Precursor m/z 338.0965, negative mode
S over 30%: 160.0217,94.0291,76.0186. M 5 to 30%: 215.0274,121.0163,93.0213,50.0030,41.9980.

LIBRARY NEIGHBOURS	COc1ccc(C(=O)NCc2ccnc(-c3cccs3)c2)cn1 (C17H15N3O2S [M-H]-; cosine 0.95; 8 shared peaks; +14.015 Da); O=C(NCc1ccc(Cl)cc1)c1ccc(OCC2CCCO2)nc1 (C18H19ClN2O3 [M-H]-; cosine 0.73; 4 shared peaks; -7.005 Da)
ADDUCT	[M-H]-
FORMULA	C18H17N3O2S
FRAGMENTS	160.0217 C9H6NS-; 94.0291 C5H4NO-; 93.0213 C5H3NO-; 76.0186 C5H2N-; 41.9980 CNO-
DIAGNOSTIC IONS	41.9980 = cyanate
GROUPS	amide, pyridine, thiophene
SMILES	CCOc1ccc(C(=O)NCc2cncc(-c3cccs3)c2)cn1
INSTRUMENT	Orbitrap ID-X
COLLISION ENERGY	NCE 60%
